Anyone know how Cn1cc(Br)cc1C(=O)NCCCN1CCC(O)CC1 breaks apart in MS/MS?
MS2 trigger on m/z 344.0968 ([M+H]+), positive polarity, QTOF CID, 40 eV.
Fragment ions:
**DOMINANT [> 30 %]** 185.9555 [C6H5BrNO+]	243.0133 [C9H12BrN2O+]
**INTERMEDIATE [5–30 %]** 185.1290 [C9H17N2O2+]
**MINOR [≤ 5 %]** 171.9764	98.0965 [C6H12N+]
Collision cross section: 174.4
